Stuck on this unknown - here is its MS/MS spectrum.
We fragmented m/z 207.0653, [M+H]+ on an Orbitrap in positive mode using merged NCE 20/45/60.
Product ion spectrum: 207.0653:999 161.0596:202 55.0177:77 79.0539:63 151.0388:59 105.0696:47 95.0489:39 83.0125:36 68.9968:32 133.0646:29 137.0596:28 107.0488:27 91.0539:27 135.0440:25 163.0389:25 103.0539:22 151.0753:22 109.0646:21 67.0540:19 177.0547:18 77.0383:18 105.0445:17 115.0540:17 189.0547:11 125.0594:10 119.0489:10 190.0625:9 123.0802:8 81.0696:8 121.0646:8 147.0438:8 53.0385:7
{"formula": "C11H10O4", "groups": "phenol; alcohol; benzene ring", "name": "7-Hydroxy-3-(hydroxymethyl)-5-methylisochromen-1-one", "smiles": "Cc1cc(O)cc2c(=O)oc(CO)cc12"}
